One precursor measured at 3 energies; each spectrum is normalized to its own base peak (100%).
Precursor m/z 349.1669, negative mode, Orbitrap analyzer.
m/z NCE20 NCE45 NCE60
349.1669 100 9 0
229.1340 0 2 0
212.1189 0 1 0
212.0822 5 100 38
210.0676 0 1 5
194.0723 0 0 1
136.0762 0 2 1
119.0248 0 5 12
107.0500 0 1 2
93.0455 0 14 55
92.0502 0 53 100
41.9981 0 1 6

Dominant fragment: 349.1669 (C20H21N4O2-) at low energy, 92.0502 (C6H6N-) at high energy.
adduct: [M-H]-
fragments: 212.0822 C12H10N3O-; 119.0248 C6H3N2O-; 93.0455 C5H5N2-; 92.0502 C6H6N-
formula: C20H22N4O2
smiles: O=C(Nc1cccnc1)c1ccc(NC(=O)C2CC23CCNCC3)cc1
